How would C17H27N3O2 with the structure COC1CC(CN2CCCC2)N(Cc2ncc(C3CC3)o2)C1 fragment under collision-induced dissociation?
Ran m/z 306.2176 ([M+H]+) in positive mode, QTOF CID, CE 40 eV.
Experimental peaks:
mass/charge  rel. int.    Ion
======================================
235.145      11           C13H19N2O2+
203.118      8            C12H15N2O+
128.108      29           C7H14NO+
126.092      10           C7H12NO+
122.061      100          C7H8NO+
113.084      12           C6H11NO+
94.066       8            C6H8N+
67.055       8            C5H7+
CCS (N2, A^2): 174.7
